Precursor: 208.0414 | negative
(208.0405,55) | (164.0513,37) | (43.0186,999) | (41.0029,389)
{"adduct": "[M-H]-", "formula": "C10H8FNO3", "precursor_ion": "C10H7FNO3-", "smiles": "O=C(O)C1CC(c2ccc(F)cc2)=NO1", "instrument": "Orbitrap ID-X, MSn scans merged into one pseudo-MS2", "collision_energy": "merged NCE 15/20/40/60"}
